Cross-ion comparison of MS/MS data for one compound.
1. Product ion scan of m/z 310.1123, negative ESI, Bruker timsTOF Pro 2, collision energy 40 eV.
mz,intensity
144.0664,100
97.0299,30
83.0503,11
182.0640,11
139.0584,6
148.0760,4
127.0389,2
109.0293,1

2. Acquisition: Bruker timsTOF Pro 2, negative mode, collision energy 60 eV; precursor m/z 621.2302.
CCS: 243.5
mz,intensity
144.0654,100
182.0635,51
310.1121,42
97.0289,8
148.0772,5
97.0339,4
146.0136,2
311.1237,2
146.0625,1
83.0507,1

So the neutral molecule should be 311.1196 from 310.1123 as [M-H]-; 311.1187 from 621.2302 as [2M-H]-.
1. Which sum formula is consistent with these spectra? C15H21NO4S
2. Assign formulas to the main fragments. from the [2M-H]- precursor, 310.1121 C15H20NO4S-, 182.0635 C9H12NOS-, 148.0772 C9H10NO-, 144.0654 C6H10NO3-, 97.0289 C5H5O2-
3. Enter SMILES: O1CCC(CC(=O)O)(NC(=O)CCCc2ccc(C)s2)C1
